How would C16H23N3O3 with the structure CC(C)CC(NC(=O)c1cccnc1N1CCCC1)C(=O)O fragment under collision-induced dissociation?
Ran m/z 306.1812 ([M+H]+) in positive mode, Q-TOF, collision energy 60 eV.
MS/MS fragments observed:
78.034 = 35; 128.050 = 22; 130.066 = 81; 131.063 = 29; 147.056 = 22; 155.061 = 25; 156.069 = 95; 157.076 = 100
CCS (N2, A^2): 176.0
